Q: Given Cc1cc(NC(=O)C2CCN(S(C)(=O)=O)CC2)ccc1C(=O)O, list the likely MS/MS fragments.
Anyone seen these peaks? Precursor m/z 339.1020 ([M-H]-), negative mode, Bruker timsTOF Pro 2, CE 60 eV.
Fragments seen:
≤ 5 %:
63.962 [O2S-]
5–30 %:
78.974 [HNO2S-],78.985 [CH3O2S-],93.996 [CH4NO2S-],217.135 [C13H17N2O-]
> 30 %:
106.066 [C7H8N-]
Ion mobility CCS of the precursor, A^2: 193.1
